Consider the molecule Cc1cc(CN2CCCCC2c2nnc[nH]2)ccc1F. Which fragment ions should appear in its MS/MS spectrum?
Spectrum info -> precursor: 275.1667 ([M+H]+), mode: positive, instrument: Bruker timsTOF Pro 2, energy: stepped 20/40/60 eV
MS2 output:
Big peaks, > 30 %: 275.167	123.061 | Mid-size peaks, 5–30 %: 206.135	151.098	103.054	77.038 | Small peaks, ≤ 5 %: 97.045	84.080
